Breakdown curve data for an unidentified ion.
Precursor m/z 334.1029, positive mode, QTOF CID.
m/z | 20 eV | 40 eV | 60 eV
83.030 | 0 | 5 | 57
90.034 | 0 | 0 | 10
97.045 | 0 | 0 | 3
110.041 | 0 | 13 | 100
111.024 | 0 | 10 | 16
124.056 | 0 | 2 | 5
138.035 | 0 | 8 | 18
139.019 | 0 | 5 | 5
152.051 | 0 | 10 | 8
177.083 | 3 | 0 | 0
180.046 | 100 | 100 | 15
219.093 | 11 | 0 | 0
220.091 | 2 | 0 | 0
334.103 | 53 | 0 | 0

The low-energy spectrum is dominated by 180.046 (C9H7FNO2+), the high-energy spectrum by 110.041 (C6H5FN+).
Determine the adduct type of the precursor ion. [M+H]+. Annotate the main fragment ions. 219.093 C12H12FN2O+; 180.046 C9H7FNO2+; 152.051 C8H7FNO+; 138.035 C7H5FNO+; 110.041 C6H5FN+; 90.034 C6H4N+. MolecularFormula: C16H16FN3O2S. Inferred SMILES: CC(=O)Nc1ccc(F)c(C(=O)N(c2nc(C)cs2)C2CC2)c1.
